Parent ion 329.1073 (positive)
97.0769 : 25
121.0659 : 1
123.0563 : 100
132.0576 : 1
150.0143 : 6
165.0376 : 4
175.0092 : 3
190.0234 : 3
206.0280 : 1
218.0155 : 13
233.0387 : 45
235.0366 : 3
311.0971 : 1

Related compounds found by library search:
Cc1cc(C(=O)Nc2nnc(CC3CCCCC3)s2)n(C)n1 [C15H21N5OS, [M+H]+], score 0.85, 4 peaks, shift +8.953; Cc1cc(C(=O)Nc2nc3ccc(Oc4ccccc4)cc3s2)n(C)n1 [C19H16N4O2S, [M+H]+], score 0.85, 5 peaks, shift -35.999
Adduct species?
[M+H]+
Calc. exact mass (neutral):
328.0994
Formula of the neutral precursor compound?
C16H16N4O2S
Precursor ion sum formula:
C16H17N4O2S+
Molecular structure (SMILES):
COc1ccc(-c2csc(NC(=O)c3cc(C)nn3C)n2)cc1
Instrument:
Bruker timsTOF Pro 2
CE:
40 eV
CCS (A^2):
182.7
